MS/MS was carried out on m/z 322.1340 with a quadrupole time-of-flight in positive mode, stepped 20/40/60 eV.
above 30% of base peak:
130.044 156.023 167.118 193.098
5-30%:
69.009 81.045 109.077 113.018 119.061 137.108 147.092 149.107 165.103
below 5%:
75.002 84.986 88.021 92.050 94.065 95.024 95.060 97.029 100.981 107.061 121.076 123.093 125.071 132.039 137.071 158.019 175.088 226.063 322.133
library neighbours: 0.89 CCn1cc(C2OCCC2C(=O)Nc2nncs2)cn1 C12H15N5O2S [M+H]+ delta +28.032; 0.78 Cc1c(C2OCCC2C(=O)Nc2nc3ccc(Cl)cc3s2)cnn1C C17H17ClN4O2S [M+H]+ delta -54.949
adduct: [M+H]+
candidate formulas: C14H19N5O2S (+2.4 ppm), C9H20ClN9S (+5.1 ppm), C14H16FN5O3 (+9.4 ppm), C10H21F2NO8 (+10.0 ppm); 46 CHNOPSFCl formulas within 10 ppm
formula: C14H19N5O2S
fragments: 193.098 C10H13N2O2+, 167.118 C9H15N2O+, 156.023 C5H6N3OS+
smiles: C(=O)(Nc1nnc(CC)s1)C1CCOC1c1cnn(CC)c1
name: (2S,3S)-N-(5-ethyl-1,3,4-thiadiazol-2-yl)-2-(1-ethyl-1H-pyrazol-4-yl)oxolane-3-carboxamide
